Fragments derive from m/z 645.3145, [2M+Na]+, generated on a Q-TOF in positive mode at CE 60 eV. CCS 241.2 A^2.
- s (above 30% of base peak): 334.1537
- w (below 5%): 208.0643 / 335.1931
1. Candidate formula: C18H21N3O2
2. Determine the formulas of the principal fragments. 334.1537 C18H21N3NaO2+
